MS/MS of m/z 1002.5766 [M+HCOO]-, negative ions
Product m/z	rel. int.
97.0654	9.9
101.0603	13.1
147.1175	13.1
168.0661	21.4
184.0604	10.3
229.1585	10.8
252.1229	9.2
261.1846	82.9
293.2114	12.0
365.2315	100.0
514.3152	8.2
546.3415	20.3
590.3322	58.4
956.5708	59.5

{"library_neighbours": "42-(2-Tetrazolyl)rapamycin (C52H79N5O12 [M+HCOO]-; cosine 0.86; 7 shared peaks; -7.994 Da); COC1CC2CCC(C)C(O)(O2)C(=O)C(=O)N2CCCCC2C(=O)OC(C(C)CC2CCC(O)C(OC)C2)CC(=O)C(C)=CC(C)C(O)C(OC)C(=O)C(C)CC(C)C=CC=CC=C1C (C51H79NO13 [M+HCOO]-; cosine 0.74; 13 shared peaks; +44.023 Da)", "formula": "C53H83NO14", "smiles": "C1CC(C)C2(O)OC1CC(OC)C(C)=CC=CC=CC(C)CC(C)C(=O)C(OC)C(O)C(C)=CC(C)C(=O)CC(C(C)CC1CCC(OCCO)C(OC)C1)OC(=O)C1CCCCN1C(=O)C2=O", "name": "001, RAD", "instrument": "Orbitrap ID-X", "collision_energy": "20% (normalized)"}
